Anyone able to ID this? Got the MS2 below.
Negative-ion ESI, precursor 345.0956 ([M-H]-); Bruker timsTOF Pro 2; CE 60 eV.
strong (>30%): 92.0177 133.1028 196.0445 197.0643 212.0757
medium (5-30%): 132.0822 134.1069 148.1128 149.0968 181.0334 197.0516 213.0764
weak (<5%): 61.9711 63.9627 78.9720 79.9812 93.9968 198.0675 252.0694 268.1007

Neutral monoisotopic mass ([M-H]-): 345.0956 + 1.0073 = 346.1029 Da
Of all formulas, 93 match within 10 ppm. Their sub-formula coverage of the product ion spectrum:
C13H20FN4O2PS 0.0 ppm, 100%
C12H16F2N6O2S +1.5 ppm, 100%
C14H22N2O4S2 +2.2 ppm, 100%
Rather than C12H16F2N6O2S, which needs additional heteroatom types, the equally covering C14H22N2O4S2 is selected (+2.2 ppm, RDBE 5).
Fragment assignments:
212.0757 C10H14NO2S-, loss of C4H7NO2S
197.0643 C10H13O2S-, loss of C4H8N2O2S
196.0445 C9H10NO2S-, loss of C5H11NO2S
133.1028 C10H13-, loss of C4H8N2O4S2
92.0177 C2H6NOS-, loss of C12H15NO3S
Fragment-to-structure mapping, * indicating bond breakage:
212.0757 *NS(=O)(=O)c1ccc(C(C)(C)C)cc1
197.0643 *S(=O)(=O)c1ccc(C(C)(C)C)cc1
133.1028 *c1ccc(C(C)(C)C)cc1
92.0177 *N=S(C)(C)=O
Pretty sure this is CC(C)(C)c1ccc(S(=O)(=O)NCC(=O)N=S(C)(C)=O)cc1 - formula checks out as C14H22N2O4S2.
